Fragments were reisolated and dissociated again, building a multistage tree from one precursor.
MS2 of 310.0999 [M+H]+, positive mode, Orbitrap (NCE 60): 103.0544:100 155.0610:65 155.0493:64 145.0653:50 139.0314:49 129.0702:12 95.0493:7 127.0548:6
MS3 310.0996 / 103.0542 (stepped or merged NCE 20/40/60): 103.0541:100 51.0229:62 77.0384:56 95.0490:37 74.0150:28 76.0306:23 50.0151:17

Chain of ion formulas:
C19H17ClNO+, minus C11H10ClNO gives C8H7+
Q: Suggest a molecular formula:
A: C19H16ClNO
Q: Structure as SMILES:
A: O=C(NCCc1cccc(Cl)c1)c1cccc2ccccc12
Q: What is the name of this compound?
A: N-[2-(3-chlorophenyl)ethyl]-1-naphthamide
